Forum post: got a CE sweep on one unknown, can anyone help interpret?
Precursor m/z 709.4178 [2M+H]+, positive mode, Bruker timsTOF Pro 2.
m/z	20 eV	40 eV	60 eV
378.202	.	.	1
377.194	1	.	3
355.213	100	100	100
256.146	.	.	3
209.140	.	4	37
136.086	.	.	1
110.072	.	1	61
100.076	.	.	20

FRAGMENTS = 355.213 C20H27N4O2+; 209.140 C10H17N4O+; 110.072 C5H8N3+; 100.076 C5H10NO+
FORMULA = C20H26N4O2
SMILES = C(=O)(Cc1cc(C)ccc1C)N1CC(OC)CC1c1nnc2n1CCC2
